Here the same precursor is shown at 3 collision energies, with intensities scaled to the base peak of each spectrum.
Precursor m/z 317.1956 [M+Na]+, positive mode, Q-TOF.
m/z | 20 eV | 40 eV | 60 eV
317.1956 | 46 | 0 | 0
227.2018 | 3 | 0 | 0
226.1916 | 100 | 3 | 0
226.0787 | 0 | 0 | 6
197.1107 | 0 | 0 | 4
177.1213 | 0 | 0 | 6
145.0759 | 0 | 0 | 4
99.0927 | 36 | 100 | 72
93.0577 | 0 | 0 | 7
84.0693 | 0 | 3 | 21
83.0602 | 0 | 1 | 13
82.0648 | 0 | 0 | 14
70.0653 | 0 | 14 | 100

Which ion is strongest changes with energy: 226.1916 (C12H24N3O+) at the low end, 70.0653 (C4H8N+) at the high end.
- Label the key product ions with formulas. 226.1916 C12H24N3O+, 99.0927 C5H11N2+, 84.0693 C4H8N2+, 83.0602 C4H7N2+, 82.0648 C5H8N+, 70.0653 C4H8N+
- Composition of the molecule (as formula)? C15H26N4O2
- SMILES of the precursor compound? c1(CN2CCN(C(=O)NC(C)C(C)(C)C)CC2)ccon1
